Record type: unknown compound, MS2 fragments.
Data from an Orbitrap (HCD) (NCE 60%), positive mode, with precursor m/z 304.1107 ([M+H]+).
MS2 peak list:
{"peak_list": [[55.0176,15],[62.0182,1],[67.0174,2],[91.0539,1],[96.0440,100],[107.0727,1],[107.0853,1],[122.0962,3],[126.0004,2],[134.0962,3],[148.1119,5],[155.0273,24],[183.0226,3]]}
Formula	C15H17N3O2S
Groups	amide, thiophene
Smiles	O=C(NC1CCC(Oc2cnccn2)CC1)c1cccs1
